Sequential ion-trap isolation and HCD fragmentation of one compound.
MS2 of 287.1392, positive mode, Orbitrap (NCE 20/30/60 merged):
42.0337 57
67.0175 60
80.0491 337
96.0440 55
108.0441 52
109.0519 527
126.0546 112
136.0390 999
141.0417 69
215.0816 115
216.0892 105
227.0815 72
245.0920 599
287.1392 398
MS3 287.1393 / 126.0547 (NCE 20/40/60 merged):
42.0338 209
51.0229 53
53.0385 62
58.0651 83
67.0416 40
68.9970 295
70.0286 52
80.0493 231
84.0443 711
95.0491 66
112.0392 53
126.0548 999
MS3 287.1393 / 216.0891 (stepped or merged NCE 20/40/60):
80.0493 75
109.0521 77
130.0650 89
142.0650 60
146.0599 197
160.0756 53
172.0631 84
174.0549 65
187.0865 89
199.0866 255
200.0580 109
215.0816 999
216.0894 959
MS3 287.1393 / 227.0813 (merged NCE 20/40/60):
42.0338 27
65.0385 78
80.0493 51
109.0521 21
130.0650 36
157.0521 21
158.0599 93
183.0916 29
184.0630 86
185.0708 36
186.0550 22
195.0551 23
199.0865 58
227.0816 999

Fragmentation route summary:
C16H19N2O3+, minus C4H7O gives C12H12N2O2+
C16H19N2O3+, minus C3H8O gives C13H11N2O2+
{"adduct": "[M+H]+", "formula": "C16H18N2O3", "name": "1-methyl-2-oxo-N-[2-(propan-2-yloxy)phenyl]-1,2-dihydropyridine-4-carboxamide", "smiles": "CC(C)Oc1ccccc1NC(=O)c1ccn(C)c(=O)c1"}
